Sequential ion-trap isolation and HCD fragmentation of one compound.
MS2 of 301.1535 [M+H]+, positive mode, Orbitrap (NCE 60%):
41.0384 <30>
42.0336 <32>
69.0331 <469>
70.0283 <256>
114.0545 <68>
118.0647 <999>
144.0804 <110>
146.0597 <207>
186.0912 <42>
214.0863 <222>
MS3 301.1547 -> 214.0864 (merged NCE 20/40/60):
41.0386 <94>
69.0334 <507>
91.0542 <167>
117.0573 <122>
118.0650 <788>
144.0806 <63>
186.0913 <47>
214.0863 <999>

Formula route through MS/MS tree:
C17H21N2O3+ -(C4H9NO)-> C13H12NO2+
FORMULA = C17H20N2O3
SMILES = O=C(c1cccc2c1CCN2C(=O)C1CC1)N1CCOCC1
